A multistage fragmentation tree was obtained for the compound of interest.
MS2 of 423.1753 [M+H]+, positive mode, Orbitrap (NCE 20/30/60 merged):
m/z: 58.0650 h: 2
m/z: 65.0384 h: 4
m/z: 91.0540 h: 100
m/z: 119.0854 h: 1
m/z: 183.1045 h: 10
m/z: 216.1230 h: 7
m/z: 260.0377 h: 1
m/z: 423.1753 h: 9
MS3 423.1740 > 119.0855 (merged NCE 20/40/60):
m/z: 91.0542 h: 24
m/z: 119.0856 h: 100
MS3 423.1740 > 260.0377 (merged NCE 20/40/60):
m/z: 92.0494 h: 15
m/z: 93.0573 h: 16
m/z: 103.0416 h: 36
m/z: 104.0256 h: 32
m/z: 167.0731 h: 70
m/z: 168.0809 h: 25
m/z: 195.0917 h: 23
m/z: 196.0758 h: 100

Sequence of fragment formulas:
C24H27N2O3S+ -(C15H16N2O3S)-> C9H11+
C24H27N2O3S+ -(C11H17N)-> C13H10NO3S+
formula	C24H26N2O3S
smiles	CCCCN(Cc1ccccc1)C(=O)c1ccc(S(=O)(=O)Nc2ccccc2)cc1
